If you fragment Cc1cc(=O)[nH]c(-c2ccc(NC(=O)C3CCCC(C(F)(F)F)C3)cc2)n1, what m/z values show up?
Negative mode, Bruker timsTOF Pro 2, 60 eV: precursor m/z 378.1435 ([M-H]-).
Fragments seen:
peak_mz=92.0501; y=0.21
peak_mz=107.0253; y=0.25
peak_mz=117.0455; y=1.00
peak_mz=184.0637; y=0.26
peak_mz=198.0671; y=0.12
peak_mz=199.0746; y=0.44
peak_mz=200.0826; y=0.62
peak_mz=270.1116; y=0.19
CCS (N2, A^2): 205.7
